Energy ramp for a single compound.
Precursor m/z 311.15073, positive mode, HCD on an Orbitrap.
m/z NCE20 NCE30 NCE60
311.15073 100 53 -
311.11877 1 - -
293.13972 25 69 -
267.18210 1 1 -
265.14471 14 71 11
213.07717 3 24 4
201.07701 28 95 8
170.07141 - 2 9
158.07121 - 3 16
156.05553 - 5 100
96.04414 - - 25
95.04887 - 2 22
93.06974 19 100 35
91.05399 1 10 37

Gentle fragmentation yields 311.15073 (C17H19N4O2+) as the main ion, while stronger fragmentation makes 156.05553 (C9H6N3+) the main ion.
{"adduct": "[M+H]+", "fragments": "293.13972 C17H17N4O+, 265.14471 C16H17N4+, 213.07717 C11H9N4O+, 201.07701 C10H9N4O+, 158.07121 C9H8N3+, 156.05553 C9H6N3+, 96.04414 C5H6NO+, 95.04887 C6H7O+", "formula": "C17H18N4O2", "smiles": "N1(C(=O)c2ccnc(-c3ccccn3)n2)CCC2CCC(O)C21"}
